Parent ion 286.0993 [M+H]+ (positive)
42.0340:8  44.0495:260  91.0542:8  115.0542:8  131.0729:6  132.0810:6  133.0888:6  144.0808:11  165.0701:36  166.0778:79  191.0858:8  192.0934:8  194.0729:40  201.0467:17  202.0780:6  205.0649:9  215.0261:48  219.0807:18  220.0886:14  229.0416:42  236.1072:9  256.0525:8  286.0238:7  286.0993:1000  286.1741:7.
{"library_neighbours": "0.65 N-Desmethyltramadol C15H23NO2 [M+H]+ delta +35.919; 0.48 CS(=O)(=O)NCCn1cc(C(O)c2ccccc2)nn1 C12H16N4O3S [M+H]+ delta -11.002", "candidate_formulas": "C17H16ClNO (-0.1 ppm), C9H20ClN3O3S (+2.2 ppm), C12H16ClF4N (+4.5 ppm); 15 CHNOPSFCl formulas within 5 ppm", "formula": "C17H16ClNO", "fragments": "229.0416 C14H10ClO+; 215.0261 C13H8ClO+; 194.0729 C11H13ClN+; 166.0778 C13H10+; 44.0495 C2H6N+", "rdbe": "10", "smiles": "c12cc(Cl)ccc1Oc1ccccc1C1CN(C)CC21", "name": "Asenapine", "instrument": "Orbitrap ID-X", "collision_energy": "NCE 15/20/45/60 merged"}
